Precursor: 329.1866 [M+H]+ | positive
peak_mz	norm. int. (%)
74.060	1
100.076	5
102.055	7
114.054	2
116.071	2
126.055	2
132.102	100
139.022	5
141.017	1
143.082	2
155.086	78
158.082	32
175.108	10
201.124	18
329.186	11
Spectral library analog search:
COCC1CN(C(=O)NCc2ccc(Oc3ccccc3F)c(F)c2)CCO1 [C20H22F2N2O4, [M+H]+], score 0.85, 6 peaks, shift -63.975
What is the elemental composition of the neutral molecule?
C19H24N2O3
Fragmentation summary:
158.082 C7H12NO3+; 155.086 C12H11+; 132.102 C6H14NO2+
Which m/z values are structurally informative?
100.076 = methylene-morpholinium
What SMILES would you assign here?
COCC1CN(C(=O)NC(C)c2cccc3ccccc23)CCO1
Instrument:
Bruker timsTOF Pro 2
Which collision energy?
20 eV
CCS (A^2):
173.4
